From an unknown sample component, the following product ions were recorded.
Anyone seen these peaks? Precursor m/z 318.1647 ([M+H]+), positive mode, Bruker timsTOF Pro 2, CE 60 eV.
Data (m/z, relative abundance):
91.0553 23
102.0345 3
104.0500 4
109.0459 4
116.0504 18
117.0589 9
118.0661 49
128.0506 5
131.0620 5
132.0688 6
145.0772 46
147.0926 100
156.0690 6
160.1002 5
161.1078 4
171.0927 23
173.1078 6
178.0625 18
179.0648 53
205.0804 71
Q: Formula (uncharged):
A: C17H23N3OS
Q: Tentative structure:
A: Cc1nc(SC(C)C(=O)NC2CCCC2)c(C#N)c(C)c1C
